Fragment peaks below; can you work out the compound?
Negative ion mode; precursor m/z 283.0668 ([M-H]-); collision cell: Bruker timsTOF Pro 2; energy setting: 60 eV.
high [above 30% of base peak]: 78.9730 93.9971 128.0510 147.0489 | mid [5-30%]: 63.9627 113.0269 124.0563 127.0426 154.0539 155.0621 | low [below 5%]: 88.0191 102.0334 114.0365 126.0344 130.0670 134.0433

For [M-H]- the neutral molecule weighs 283.0668 + 1.0073 = 284.0741.
Taking C11H13FN4O2S from the 41 candidates at 10 ppm (-0.9 ppm error, RDBE 7).
Taking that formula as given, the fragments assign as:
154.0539 C10H6N2-, loss of CH6FN2O2S
93.9971 CH4NO2S-, loss of C10H8FN3
78.9730 HNO2S-, loss of C11H11FN3
63.9627 O2S-, loss of C11H12FN4
Substructure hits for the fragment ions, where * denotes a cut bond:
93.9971 *NS(C)(=O)=O
78.9730 *NS(*)(=O)=O
Best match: Cc1cccc(F)c1-n1cc(CNS(C)(=O)=O)nn1 [C11H13FN4O2S]
